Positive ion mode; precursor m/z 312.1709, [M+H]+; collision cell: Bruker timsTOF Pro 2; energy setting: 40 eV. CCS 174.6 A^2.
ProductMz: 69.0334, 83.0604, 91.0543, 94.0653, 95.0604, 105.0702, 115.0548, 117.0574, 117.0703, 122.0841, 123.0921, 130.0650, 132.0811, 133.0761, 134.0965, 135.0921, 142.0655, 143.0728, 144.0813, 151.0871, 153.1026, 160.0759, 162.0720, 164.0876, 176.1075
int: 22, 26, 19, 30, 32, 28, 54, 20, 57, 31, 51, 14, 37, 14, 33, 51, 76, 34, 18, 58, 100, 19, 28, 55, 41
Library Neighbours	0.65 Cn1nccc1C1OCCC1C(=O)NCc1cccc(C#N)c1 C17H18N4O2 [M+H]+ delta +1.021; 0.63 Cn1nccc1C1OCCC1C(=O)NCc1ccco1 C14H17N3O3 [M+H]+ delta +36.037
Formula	C18H21N3O2
Fragments	153.1026 C8H13N2O+, 151.0871 C8H11N2O+, 142.0655 C10H8N+
Smiles	O1CCC(C(=O)NCC2Cc3ccccc32)C1c1ccnn1C
Name	(2R,3R)-N-({bicyclo[4.2.0]octa-1,3,5-trien-7-yl}methyl)-2-(1-methyl-1H-pyrazol-5-yl)oxolane-3-carboxamide
